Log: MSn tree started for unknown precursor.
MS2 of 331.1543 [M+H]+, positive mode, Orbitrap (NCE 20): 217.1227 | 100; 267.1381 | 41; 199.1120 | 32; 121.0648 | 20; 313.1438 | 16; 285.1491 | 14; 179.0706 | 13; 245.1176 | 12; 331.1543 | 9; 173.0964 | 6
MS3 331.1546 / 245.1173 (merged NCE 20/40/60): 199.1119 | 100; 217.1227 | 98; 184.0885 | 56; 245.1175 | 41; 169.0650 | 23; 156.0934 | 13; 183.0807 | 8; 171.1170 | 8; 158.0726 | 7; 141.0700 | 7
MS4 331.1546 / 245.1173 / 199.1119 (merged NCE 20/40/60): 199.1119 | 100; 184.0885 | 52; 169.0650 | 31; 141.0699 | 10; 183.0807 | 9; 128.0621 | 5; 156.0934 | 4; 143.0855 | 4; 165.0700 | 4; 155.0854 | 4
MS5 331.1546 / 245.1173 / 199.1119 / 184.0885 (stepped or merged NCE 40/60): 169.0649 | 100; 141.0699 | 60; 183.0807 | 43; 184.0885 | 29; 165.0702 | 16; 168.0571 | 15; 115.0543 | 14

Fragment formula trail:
C19H23O5+, minus C4H6O2 gives C15H17O3+, minus CH2O2 gives C14H15O+, minus CH3 gives C13H12O+
{"formula": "C19H22O5", "np_class": "Terpenoids > Diterpenoids", "smiles": "CC1=CC(=O)CC2C1(O)CCC(C)C21CC(c2ccoc2)OC1=O", "name": "5'-(furan-3-yl)-4a-hydroxy-4,7-dimethylspiro[5,6,7,8a-tetrahydro-1H-naphthalene-8,3'-oxolane]-2,2'-dione", "reported_from": "Croton schiedeanus"}
